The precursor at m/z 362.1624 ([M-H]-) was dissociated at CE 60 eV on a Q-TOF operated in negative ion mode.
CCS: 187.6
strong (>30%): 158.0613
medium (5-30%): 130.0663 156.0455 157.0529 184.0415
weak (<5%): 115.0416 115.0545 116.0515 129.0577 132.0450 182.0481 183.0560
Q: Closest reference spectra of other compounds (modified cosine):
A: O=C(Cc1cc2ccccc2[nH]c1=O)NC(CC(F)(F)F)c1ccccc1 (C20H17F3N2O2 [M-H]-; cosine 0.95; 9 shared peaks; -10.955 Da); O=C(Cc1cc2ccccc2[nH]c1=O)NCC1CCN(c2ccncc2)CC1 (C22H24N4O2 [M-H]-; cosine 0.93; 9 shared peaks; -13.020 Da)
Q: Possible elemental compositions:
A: C20H21N5O2 (+0.4 ppm), C17H25ClF3N3 (+2.1 ppm), C14H25F4NO5 (+7.7 ppm); 54 CHNOPSFCl formulas within 10 ppm
Q: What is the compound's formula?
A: C20H21N5O2
Q: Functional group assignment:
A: amide, benzene ring, pyridine, piperidine
Q: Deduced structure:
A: O=C(Cc1cc2ccccc2[nH]c1=O)NC1CCCN(c2cccnn2)C1
